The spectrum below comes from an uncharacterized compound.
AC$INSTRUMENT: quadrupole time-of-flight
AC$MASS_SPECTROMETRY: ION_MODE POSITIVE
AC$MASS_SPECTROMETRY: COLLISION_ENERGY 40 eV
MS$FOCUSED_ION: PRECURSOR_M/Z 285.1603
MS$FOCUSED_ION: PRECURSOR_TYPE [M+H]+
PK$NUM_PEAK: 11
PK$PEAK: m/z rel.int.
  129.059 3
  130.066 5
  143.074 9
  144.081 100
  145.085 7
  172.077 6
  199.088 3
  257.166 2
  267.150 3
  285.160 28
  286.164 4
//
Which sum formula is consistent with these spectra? C17H20N2O2
Predicted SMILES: Cc1cc(C(=O)N2CCC(C)(O)CC2)c2ccccc2n1
